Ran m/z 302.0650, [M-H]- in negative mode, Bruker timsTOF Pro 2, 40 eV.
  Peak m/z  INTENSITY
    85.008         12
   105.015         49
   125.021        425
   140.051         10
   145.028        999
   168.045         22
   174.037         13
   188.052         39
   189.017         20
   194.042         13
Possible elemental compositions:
C13H12F3NO4 (+1.4 ppm), C11H17F4NS2 (-5.2 ppm), C10H13N3O8 (+6.6 ppm), C11H10ClN9 (-8.2 ppm); 51 CHNOPSFCl formulas within 10 ppm
Candidate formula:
C13H12F3NO4
functional_groups:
carboxylic acid, amide, benzene ring, morpholine, aryl fluoride
What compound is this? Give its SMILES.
O=C(O)C1COCCN1C(=O)c1ccc(C(F)F)cc1F
